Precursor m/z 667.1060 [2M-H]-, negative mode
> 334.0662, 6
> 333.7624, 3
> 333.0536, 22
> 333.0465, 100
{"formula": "C13H16ClFN2O3S", "instrument": "Bruker timsTOF Pro 2", "collision_energy": "40 eV", "ccs": "243.1"}
